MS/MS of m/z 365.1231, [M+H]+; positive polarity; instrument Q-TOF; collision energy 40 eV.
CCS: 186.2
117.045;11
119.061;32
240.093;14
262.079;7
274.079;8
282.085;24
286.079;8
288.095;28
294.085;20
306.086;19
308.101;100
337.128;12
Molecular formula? C17H15F3N4O2. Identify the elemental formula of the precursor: C17H16F3N4O2+. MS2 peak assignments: 308.101 C15H13F3N3O+; 288.095 C15H12F2N3O+; 282.085 C13H11F3N3O+. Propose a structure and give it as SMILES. c1(C(=O)Nc2ccc(N3CCNC(=O)C3)nc2)ccccc1C(F)(F)F.
